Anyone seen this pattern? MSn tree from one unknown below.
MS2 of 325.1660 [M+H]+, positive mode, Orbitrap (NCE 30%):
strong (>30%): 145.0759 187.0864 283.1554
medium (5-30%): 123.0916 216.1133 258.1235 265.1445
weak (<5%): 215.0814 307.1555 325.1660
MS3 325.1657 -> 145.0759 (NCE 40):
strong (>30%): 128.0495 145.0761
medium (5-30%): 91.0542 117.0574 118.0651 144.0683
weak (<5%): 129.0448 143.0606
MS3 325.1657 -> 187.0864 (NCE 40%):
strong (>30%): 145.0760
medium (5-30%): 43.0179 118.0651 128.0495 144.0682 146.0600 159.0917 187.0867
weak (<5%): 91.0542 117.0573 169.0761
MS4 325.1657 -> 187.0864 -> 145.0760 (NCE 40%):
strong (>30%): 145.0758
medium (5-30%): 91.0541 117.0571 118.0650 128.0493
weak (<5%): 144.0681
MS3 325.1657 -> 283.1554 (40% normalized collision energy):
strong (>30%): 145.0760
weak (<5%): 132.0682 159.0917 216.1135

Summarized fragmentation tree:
C18H21N4O2+ -(C9H12N2O2)-> C9H9N2+
C18H21N4O2+ -(C7H10N2O)-> C11H11N2O+ -(C2H2O)-> C9H9N2+
C18H21N4O2+ -(C2H2O)-> C16H19N4O+
FORMULA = C18H20N4O2
SMILES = CC(=O)Nc1cccc2c1ccn2CC(=O)NCCn1cccc1
